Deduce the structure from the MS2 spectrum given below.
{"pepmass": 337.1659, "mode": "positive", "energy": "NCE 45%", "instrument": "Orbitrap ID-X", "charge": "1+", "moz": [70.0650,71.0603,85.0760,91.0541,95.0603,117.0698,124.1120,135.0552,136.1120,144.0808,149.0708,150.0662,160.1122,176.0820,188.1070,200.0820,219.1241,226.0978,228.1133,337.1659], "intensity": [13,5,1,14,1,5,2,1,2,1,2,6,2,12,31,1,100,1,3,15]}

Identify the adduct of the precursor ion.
[M+H]+
Calculated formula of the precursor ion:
C19H21N4O2+
Can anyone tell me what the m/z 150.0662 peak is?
C7H8N3O+
The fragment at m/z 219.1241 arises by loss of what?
C8H6O
Based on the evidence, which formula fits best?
C19H20N4O2
What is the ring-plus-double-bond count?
12
Identify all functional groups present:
amide; aniline nitrogen; benzene ring; pyridine; piperazine
Structure, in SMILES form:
Cc1ccc2oc(N3CCN(C(=O)Cc4ccccc4)CC3)nc2n1
